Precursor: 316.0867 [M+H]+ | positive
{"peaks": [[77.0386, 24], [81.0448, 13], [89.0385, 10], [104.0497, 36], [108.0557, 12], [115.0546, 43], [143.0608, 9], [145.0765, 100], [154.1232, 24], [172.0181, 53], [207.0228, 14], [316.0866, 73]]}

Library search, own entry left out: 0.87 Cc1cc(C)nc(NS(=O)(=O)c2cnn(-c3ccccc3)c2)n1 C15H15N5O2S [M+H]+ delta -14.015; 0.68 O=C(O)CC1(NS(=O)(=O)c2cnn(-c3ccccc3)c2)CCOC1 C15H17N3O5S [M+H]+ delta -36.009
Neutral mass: 315.0790
State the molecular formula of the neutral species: C14H13N5O2S
Annotate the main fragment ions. 207.0228 C9H7N2O2S+, 145.0765 C9H9N2+, 108.0557 C5H6N3+, 81.0448 C4H5N2+, 77.0386 C6H5+
Characteristic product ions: 77.0386 = phenyl
Molecular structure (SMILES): n1cc(S(=O)(=O)Nc2nccc(C)n2)cn1-c1ccccc1
Instrument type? Bruker timsTOF Pro 2
Collision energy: stepped 20/40/60 eV
Collision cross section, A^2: 174.9
